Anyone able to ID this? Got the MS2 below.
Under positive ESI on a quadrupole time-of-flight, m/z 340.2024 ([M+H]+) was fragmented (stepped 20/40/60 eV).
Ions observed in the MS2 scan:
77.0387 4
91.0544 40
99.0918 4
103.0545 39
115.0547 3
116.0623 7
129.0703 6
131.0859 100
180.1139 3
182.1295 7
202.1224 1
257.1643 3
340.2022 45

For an [M+H]+ ion, the uncharged species has mass 340.2024 - 1.0073 = 339.1951 Da.
How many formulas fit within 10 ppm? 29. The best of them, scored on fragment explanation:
C20H25N3O2 +1.3 ppm, 100%
C17H26FN3O3 -2.1 ppm, 99%
C13H22FN9O +5.9 ppm, 100%
C17H29N3O2S -8.6 ppm, 99%
Rather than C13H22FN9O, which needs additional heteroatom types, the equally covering C20H25N3O2 is selected (+1.3 ppm, RDBE 10).
Fragment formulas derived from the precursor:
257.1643 C16H21N2O+, loss of C4H5NO
182.1295 C9H16N3O+, loss of C11H10O
131.0859 C10H11+, loss of C10H15N3O2
129.0703 C10H9+, loss of C10H17N3O2
116.0623 C9H8+, loss of C11H18N3O2
103.0545 C8H7+, loss of C12H19N3O2
99.0918 C5H11N2+, loss of C15H15NO2
91.0544 C7H7+, loss of C13H19N3O2
77.0387 C6H5+, loss of C14H21N3O2; phenyl
Structure: c1ccccc1C1(C(=O)N2CCN(Cc3cc(C)on3)CC2)CCC1 (C20H25N3O2).
